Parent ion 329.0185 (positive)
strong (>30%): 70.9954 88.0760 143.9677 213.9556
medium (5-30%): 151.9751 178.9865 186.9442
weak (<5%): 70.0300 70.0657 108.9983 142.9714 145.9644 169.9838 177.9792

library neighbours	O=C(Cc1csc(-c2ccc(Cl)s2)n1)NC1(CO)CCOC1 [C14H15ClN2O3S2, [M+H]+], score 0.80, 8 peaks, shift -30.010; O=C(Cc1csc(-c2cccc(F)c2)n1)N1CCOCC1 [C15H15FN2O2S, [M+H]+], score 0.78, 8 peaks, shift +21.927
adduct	[M+H]+
neutral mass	328.0107
formula	C13H13ClN2O2S2
precursor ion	C13H14ClN2O2S2+
fragments	213.9556 C8H5ClNS2+; 178.9865 C8H5NS2+; 108.9983 C5H3NS+; 88.0760 C4H10NO+; 70.0657 C4H8N+
name	2-[2-(5-chlorothiophen-2-yl)-1,3-thiazol-4-yl]-1-(morpholin-4-yl)ethan-1-one
smiles	O=C(Cc1csc(-c2ccc(Cl)s2)n1)N1CCOCC1
instrument	Bruker timsTOF Pro 2
collision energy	60 eV
ccs	171.5
